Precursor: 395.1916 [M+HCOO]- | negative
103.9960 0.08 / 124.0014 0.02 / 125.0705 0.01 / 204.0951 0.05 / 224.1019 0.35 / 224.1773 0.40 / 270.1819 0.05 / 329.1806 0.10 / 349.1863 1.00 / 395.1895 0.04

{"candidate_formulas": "C15H25F3N4O2 (+1.2 ppm), C20H28ClFN2 (+2.5 ppm), C12H26N6O6 (+5.8 ppm), C10H26N10O2S (-7.7 ppm), C11H21F3N10 (+8.9 ppm); 36 CHNOPSFCl formulas within 10 ppm", "formula": "C15H25F3N4O2", "fragments": "349.1863 C15H24F3N4O2-; 224.1773 C12H22N3O-; 224.1019 C8H13F3N3O-; 204.0951 C8H12F2N3O-", "smiles": "O=C(NC1CCCCC1)NC1CCN(C(=O)NCC(F)(F)F)CC1", "instrument": "Bruker timsTOF Pro 2", "collision_energy": "20/40/60 eV combined", "ccs": "193.9"}
